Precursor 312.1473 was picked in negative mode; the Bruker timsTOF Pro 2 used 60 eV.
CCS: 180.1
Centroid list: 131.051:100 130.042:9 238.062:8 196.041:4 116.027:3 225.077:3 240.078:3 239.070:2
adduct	[M-H]-
formula	C16H19N5O2
smiles	Cc1cccc2cc(C(=O)N(CC)CC(C)c3nn[nH]n3)oc12
